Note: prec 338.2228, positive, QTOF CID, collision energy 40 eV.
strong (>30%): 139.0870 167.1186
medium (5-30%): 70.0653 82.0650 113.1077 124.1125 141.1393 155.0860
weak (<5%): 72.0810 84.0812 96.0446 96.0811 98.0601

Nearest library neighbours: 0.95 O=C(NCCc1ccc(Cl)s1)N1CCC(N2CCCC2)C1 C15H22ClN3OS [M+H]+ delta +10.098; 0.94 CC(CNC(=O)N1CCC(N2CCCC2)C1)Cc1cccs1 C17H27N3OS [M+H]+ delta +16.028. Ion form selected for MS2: [M+H]+. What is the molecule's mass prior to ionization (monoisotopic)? 337.2154. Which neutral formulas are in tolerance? C21H27N3O (+0.3 ppm), C16H27F4N3 (+4.2 ppm), C15H29F2N3O3 (-6.4 ppm), C14H32N3O4P (+7.4 ppm); 18 CHNOPSFCl formulas within 10 ppm. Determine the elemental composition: C21H27N3O. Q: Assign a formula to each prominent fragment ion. 167.1186 C9H15N2O+; 155.0860 C12H11+; 141.1393 C8H17N2+; 139.0870 C7H11N2O+; 124.1125 C8H14N+; 113.1077 C6H13N2+; 82.0650 C5H8N+; 70.0653 C4H8N+. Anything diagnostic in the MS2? 70.0653 = pyrrolinium (proline/pyrrolidine immonium). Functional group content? tertiary amine; urea; benzene ring; pyrrolidine. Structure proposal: O=C(NCCc1cccc2ccccc12)N1CCC(N2CCCC2)C1.
